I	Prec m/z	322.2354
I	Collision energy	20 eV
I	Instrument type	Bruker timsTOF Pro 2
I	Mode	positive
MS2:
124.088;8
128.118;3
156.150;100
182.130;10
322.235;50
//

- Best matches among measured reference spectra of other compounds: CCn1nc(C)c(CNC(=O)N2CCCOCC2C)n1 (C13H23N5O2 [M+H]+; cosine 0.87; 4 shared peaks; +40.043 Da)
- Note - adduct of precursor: [M+H]+
- Candidate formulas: C15H27N7O (+1.3 ppm), C14H31N3O5 (+5.5 ppm), C19H31NO3 (-7.1 ppm), C17H36ClNS (+7.5 ppm); 13 CHNOPSFCl formulas within 10 ppm
- Formula: C15H27N7O
- Structural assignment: CCn1nc(C)c(CNC(=O)N2CCC(N3CCNCC3)C2)n1
- Title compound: N-[(2-ethyl-5-methyl-2H-1,2,3-triazol-4-yl)methyl]-3-(piperazin-1-yl)pyrrolidine-1-carboxamide
